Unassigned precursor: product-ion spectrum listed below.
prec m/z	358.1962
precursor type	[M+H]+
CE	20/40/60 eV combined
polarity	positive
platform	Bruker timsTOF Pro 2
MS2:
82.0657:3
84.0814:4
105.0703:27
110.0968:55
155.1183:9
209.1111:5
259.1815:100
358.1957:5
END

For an [M+H]+ ion, the uncharged species has mass 358.1962 - 1.0073 = 357.1889 Da.
Candidates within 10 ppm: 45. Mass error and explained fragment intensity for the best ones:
C20H27N3OS +4.0 ppm, 100%
C17H25F2N3O3 +7.1 ppm, 100%
C13H24FN9S +8.3 ppm, 100%
Coverage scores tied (C20H27N3OS, C17H25F2N3O3); formula set to C20H27N3OS (+4.0 ppm, RDBE 9).
Formulas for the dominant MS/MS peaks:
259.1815 C16H23N2O+, loss of C4H5NS
209.1111 C11H17N2S+, loss of C9H11NO
155.1183 C8H15N2O+, loss of C12H13NS
110.0968 C7H12N+, loss of C13H16N2OS
105.0703 C8H9+, loss of C12H19N3OS
Candidate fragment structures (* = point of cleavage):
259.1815 *C1CCCCN1C(C)C(=O)NC(C)c1ccccc1
209.1111 *C(C)N1CCCCC1c1nc(C)cs1
155.1183 *NC(=O)C(C)N1CCCCC1*
110.0968 *C(C)N1CCCCC1*
Verdict: Cc1csc(C2CCCCN2C(C)C(=O)NC(C)c2ccccc2)n1 (formula C20H27N3OS).
